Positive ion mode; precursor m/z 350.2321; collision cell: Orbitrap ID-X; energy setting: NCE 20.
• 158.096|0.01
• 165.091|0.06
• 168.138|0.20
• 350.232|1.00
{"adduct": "[M+H]+", "candidate_formulas": "C20H31NO4 (-1.4 ppm), C14H32N5O3P (+1.6 ppm), C13H28FN7O3 (+3.0 ppm), C17H32FNO5 (-4.7 ppm), C13H28F5N5 (-4.8 ppm); 9 CHNOPSFCl formulas within 5 ppm", "formula": "C20H31NO4", "precursor_ion": "C20H32NO4+", "class": "Tyrosols and derivatives", "smiles": "N1(C2CCCCC2OCCc2ccc(OC)c(OC)c2)CCC(O)C1", "name": "Vernakalant"}
